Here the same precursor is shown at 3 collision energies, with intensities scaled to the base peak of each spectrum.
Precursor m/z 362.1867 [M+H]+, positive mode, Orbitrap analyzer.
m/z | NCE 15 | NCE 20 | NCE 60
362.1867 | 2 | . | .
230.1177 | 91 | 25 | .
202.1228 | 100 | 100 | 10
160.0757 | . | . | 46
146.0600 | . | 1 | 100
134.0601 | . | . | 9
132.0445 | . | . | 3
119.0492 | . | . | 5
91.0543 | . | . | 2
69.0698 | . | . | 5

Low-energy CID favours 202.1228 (C13H16NO+), whereas high-energy CID favours 146.0600 (C9H8NO+).
Formula: C22H23N3O2
Class: Organic acids and derivatives > Carboxylic acids and derivatives
Smiles: CC(C)CC(C(=O)Nc1ccc2[nH]ccc2c1)N1Cc2ccccc2C1=O
